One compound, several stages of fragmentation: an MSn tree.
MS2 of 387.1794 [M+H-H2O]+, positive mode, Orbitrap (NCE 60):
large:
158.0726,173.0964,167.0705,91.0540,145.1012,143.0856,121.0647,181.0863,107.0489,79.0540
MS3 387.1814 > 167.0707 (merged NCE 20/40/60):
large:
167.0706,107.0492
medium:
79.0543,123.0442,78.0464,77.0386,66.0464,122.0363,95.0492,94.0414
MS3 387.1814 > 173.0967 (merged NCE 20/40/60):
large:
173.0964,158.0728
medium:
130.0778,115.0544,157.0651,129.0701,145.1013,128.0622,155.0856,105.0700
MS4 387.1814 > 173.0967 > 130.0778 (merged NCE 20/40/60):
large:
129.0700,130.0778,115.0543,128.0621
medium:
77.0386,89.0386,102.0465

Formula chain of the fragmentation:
C22H27O6+ -(C13H16O3)-> C9H11O3+
C22H27O6+ -(C10H14O5)-> C12H13O+ -(C2H3O)-> C10H10+
Question: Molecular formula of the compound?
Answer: C22H28O7
Question: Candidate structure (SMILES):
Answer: COc1cc(C2OC(c3cc(OC)c(O)c(OC)c3)C(C)C2C)cc(OC)c1O
Question: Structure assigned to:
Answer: Fragransin B2
Question: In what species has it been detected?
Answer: Licaria aurea
